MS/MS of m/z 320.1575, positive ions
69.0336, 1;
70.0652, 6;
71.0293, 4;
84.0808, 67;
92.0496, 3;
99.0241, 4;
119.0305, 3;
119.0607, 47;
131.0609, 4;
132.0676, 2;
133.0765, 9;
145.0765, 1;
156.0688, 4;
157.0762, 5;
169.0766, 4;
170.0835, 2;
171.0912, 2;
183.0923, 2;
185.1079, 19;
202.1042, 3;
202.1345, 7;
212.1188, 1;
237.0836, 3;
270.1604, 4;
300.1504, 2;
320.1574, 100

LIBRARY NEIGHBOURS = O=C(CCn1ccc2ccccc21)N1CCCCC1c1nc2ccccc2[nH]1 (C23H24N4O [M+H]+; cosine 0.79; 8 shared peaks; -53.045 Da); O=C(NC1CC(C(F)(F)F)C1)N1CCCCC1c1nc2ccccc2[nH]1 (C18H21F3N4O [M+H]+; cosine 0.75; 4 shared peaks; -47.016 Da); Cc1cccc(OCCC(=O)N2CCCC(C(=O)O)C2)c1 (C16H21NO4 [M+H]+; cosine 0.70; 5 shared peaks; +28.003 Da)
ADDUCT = [M+H]+
FORMULA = C17H19F2N3O
DIAGNOSTIC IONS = 84.0808 = tetrahydropyridinium (piperidine type)
GROUPS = amide, benzene ring, piperidine, imidazole
SMILES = CC1C(C(=O)N2CCCCC2c2nc3ccccc3[nH]2)C1(F)F
INSTRUMENT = Bruker timsTOF Pro 2
COLLISION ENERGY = 20/40/60 eV combined
CCS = 172.9
